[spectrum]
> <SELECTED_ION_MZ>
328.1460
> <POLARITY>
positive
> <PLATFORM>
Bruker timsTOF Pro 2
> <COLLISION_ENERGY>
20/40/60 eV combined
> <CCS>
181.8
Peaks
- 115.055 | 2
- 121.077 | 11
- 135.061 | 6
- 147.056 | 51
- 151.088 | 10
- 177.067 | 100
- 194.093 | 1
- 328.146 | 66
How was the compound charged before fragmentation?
[M+H]+
Give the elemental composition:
C18H18FN3O2
Resolved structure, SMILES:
O=C(Nc1cnc2c(c1)COCC2)NC1CCc2cc(F)ccc21
